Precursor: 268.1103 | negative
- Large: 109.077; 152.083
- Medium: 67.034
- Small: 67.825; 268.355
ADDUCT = [M-H]-
CANDIDATE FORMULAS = C12H16FN3O3 (0.0 ppm), C11H21ClFNO3 (-6.8 ppm), C10H15F4N3O (+9.1 ppm); 18 CHNOPSFCl formulas within 10 ppm
FORMULA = C12H16FN3O3
FRAGMENTS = 152.083 C7H10N3O-, 109.077 C6H9N2-
SMILES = CCCn1cc(C(=O)N2CCC(F)(C(=O)O)C2)cn1
INSTRUMENT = Bruker timsTOF Pro 2
COLLISION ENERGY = 40 eV
CCS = 172.2
